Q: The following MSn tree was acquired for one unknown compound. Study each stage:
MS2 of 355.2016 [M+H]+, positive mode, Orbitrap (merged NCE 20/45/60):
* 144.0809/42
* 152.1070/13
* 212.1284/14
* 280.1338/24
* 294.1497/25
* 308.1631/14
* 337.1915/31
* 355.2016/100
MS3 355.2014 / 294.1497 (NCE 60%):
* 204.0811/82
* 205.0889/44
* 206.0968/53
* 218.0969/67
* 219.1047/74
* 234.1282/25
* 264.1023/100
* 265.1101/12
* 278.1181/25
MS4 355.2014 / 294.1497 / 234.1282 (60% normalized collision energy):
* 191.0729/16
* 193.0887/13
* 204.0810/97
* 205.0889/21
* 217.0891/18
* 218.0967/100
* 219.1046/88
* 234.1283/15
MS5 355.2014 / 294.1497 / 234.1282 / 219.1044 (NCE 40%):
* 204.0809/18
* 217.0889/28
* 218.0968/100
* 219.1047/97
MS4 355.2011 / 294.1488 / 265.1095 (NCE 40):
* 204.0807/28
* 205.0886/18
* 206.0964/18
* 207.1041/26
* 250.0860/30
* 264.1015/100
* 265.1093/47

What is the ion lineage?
C21H27N2O3+, minus C2H7NO gives C19H20NO2+, minus C2H4O2 gives C17H16N+, minus CH3 gives C16H13N+
C21H27N2O3+, minus C2H7NO gives C19H20NO2+, minus C2H5 gives C17H15NO2+
Question: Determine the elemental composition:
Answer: C21H26N2O3
Question: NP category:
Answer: Alkaloids > Tryptophan alkaloids > Aspidosperma-Iboga hybrid type (Vinca alkaloids)
Question: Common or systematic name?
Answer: vincamine
Question: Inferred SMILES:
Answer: c1cccc2c1c1c3n2C(O)(C(=O)OC)CC2(CC)CCCN(CC1)C32
